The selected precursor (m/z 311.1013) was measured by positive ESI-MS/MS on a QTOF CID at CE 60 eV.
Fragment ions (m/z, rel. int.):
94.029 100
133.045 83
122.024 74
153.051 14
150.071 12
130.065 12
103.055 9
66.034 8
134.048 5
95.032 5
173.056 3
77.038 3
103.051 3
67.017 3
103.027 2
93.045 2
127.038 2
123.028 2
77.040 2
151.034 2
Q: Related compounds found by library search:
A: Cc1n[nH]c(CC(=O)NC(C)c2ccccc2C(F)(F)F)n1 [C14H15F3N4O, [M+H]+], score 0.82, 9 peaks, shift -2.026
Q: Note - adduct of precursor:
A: [M+H]+
Q: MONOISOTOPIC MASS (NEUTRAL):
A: 310.0929
Q: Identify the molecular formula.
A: C15H13F3N2O2
Q: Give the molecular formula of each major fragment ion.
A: 173.056 C9H8F3+; 153.051 C9H7F2+; 150.071 C9H9FN+; 133.045 C9H6F+; 130.065 C9H8N+; 122.024 C6H4NO2+; 94.029 C5H4NO+; 66.034 C4H4N+
Q: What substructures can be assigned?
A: amide; benzene ring; pyridine; trifluoromethyl
Q: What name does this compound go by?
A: 2-hydroxy-N-{2-[2-(trifluoromethyl)phenyl]ethyl}pyridine-3-carboxamide
Q: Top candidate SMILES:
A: c1ccc(C(F)(F)F)c(CCNC(=O)c2cccnc2O)c1
